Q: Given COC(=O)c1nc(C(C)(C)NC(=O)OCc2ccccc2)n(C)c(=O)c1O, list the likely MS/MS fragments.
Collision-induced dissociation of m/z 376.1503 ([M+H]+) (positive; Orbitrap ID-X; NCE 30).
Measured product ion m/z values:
major [30-100%]: 91.054
moderate [5-30%]: 148.112 / 171.040 / 185.056 / 211.071 / 236.067 / 268.093
minor [0-5%]: 58.065 / 225.087
